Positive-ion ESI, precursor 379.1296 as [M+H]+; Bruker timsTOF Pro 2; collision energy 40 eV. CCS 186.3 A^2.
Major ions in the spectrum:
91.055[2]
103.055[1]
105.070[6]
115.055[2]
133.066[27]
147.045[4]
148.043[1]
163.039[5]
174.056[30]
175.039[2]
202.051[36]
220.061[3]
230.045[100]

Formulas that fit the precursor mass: C21H18N2O5 (+2.0 ppm), C17H22F3O4P (+4.1 ppm), C10H20ClN10O2P (+7.0 ppm), C26H18O3 (-8.7 ppm); 138 CHNOPSFCl formulas within 10 ppm
Give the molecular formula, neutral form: C21H18N2O5
Main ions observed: 230.045 C12H8NO4+, 202.051 C11H8NO3+, 174.056 C10H8NO2+, 147.045 C9H7O2+, 133.066 C9H9O+, 105.070 C8H9+
Predicted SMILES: O=C(NC1c2ccccc2CC1O)c1ncoc1-c1ccc2c(c1)OCCO2
